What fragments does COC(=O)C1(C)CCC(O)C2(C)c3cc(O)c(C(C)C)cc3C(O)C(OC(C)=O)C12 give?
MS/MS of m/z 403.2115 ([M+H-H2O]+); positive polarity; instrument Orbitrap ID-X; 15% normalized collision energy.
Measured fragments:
[
265.1588 (22) C19H21O+
283.1695 (100) C19H23O2+
311.1644 (33) C20H23O3+
325.1798 (54) C21H25O3+
329.1748 (7) C20H25O4+
343.1904 (4) C21H27O4+
361.2010 (8) C21H29O5+
]
